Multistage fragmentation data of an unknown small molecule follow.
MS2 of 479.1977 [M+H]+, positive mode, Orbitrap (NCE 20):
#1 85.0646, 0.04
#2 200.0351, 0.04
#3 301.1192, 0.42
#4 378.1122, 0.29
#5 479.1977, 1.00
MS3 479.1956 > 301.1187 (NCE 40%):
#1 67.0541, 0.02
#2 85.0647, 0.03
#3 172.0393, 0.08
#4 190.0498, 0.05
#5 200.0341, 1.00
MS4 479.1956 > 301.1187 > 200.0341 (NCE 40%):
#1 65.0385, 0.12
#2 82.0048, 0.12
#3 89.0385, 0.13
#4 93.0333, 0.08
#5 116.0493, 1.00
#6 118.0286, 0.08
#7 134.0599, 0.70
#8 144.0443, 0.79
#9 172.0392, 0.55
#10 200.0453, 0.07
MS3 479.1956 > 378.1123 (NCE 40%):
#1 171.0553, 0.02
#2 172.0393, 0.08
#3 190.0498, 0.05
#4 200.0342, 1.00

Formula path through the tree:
C30H27N2O4+ -(C14H10)-> C16H17N2O4+ -(C5H11NO)-> C11H6NO3+
C30H27N2O4+ -(C5H11NO)-> C25H16NO3+
formula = C30H26N2O4
smiles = O=C(NCC1CCCO1)c1cccc(N2C(=O)C3C4c5ccccc5C(c5ccccc54)C3C2=O)c1
